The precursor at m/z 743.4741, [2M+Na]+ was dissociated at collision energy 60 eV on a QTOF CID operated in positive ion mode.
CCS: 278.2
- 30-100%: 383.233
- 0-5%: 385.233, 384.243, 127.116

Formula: C21H32N2O3
